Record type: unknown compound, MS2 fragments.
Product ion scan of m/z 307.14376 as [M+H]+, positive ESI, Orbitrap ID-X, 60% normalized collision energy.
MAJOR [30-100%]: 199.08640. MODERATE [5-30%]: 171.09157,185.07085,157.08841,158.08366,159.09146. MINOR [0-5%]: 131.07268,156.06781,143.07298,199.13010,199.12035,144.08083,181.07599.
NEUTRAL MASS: 306.1368
PRECURSOR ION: C19H19N2O2+
FRAGMENTS: 199.08640 C12H11N2O+; 185.07085 C11H9N2O+; 171.09157 C11H11N2+
FORMULA: C19H18N2O2
RDBE: 12
GROUPS: amide; benzene ring; pyridine
SMILES: Cc1cccc(OCC(=O)Nc2cccc3nc(C)ccc23)c1
